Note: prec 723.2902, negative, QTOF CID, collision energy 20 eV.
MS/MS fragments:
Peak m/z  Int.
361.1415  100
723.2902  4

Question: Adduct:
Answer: [2M-H]-
Question: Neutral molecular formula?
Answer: C19H18N6O2
Question: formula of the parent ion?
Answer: C38H35N12O4-
Question: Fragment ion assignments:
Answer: 361.1415 C19H17N6O2-
